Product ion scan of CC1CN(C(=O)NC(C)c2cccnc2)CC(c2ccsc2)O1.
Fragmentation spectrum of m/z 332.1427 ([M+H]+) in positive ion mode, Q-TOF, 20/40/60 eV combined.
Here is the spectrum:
- 149.0716: 100
- 332.1433: 78
- 184.0800: 26
- 106.0656: 23
- 106.0528: 11
- 134.0483: 10
- 79.0419: 9
- 166.0693: 8
- 227.0854: 5
- 111.0267: 3
- 209.0749: 3
- 97.0114: 3
